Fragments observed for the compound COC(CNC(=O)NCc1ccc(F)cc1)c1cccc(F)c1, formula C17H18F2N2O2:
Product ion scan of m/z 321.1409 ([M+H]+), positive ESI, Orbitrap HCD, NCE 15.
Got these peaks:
138.0712/1.000[C8H9FN+] 170.0975/0.269[C9H13FNO+] 289.1151/0.713[C16H15F2N2O+] 321.1400/0.119[C17H19F2N2O2+]
